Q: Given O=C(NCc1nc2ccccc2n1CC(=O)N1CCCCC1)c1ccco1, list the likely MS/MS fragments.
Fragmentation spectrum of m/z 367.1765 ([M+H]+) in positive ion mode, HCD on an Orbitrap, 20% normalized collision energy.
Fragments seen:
masses = [139.0548, 145.0756, 256.1442, 367.1760]
heights = [13, 3, 4, 100]
